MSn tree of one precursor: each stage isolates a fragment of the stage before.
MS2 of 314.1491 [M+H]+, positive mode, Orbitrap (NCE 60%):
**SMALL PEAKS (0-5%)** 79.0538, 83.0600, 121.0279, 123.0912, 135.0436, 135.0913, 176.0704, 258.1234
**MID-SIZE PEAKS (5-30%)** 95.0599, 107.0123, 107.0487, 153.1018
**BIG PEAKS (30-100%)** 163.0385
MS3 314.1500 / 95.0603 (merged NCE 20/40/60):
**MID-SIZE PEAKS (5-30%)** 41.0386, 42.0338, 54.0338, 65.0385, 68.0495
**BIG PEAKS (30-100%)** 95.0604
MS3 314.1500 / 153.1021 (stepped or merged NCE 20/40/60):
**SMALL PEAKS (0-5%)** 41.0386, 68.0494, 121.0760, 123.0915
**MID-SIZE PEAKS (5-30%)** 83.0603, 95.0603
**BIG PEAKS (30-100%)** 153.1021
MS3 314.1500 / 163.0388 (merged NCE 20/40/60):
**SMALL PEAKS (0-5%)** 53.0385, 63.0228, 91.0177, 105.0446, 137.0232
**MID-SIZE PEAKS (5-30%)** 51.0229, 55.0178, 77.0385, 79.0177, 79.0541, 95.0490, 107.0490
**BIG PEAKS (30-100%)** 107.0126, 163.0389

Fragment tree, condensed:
C17H20N3O3+, minus C12H13NO3 gives C5H7N2+
C17H20N3O3+, minus C8H13N3 gives C9H7O3+
Q: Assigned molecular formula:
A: C17H19N3O3
Q: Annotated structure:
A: N1(C(=O)c2cccc3c2OCCO3)CC(Cn2cc(C)cn2)C1
